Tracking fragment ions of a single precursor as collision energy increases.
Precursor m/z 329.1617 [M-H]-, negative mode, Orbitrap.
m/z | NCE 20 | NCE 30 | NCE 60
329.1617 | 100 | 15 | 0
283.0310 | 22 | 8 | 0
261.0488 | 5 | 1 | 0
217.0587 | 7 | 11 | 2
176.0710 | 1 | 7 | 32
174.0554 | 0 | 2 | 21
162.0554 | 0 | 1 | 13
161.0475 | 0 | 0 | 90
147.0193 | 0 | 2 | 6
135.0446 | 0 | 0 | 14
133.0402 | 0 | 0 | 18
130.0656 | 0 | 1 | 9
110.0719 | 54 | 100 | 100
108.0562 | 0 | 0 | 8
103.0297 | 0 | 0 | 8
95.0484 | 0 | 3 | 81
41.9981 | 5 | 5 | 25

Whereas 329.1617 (C17H21N4O3-) is the most intense fragment under gentle conditions, 110.0719 (C5H8N3-) prevails under harsh ones.
- Assign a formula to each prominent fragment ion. 176.0710 C10H10NO2-, 174.0554 C10H8NO2-, 162.0554 C9H8NO2-, 135.0446 C8H7O2-, 110.0719 C5H8N3-, 95.0484 C4H5N3-, 41.9981 CNO-
- Molecular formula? C17H22N4O3
- Give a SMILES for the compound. COc1cc2c(cc1OC)CN(C(=O)Nc1cc(C)nn1C)CC2
